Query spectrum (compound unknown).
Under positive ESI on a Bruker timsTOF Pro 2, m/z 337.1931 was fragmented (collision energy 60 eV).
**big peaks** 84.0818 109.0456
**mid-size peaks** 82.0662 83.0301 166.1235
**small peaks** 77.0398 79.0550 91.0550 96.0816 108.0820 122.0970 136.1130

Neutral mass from [M+H]+: 337.1931 - 1.0073 = 336.1858 Da.
33 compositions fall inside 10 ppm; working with C18H25FN2O3 (+2.7 ppm; RDBE 7).
Consistent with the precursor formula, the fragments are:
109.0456 C7H6F+, loss of C11H20N2O3; fluorobenzyl
96.0816 C6H10N+, loss of C12H16FNO3
84.0818 C5H10N+, loss of C13H16FNO3
82.0662 C5H8N+, loss of C13H18FNO3
Give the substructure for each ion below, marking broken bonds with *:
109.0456 *Cc1ccc(F)cc1
84.0818 *CN1CCCC1*
82.0662 *CN1CCCC1*
With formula C18H25FN2O3, the structure that explains the spectrum is O=C(CN1CCCC1C1COCCC1O)NCc1ccc(F)cc1.
